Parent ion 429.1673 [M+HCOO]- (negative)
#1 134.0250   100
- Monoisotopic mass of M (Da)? 384.1685
- Best-fit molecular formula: C21H24N2O5
- Number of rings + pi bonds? 11
- Common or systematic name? N-[1-(2,5-dimethoxyphenyl)ethyl]-4-(2-oxo-2,3-dihydro-1,3-benzoxazol-3-yl)butanamide
- Output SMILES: COc1ccc(OC)c(C(C)NC(=O)CCCn2c(=O)oc3ccccc32)c1
- Which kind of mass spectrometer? Bruker timsTOF Pro 2
- Which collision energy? 40 eV
- Collision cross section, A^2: 199.1
